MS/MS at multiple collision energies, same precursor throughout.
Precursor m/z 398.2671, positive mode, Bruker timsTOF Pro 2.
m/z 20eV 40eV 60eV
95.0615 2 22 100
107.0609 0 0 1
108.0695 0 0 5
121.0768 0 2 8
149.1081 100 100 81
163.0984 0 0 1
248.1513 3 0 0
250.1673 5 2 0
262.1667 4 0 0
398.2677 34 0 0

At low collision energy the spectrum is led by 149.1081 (C9H13N2+); at high energy, 95.0615 (C5H7N2+) takes over.
Question: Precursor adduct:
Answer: [M+H]+
Question: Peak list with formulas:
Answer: 149.1081 C9H13N2+; 95.0615 C5H7N2+
Question: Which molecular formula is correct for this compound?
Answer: C21H31N7O
Question: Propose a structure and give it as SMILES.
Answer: C1(NCc2cnn(C3CCC3)c2C)CCN(c2nc(C(=O)NC)nc(C)c2C)C1
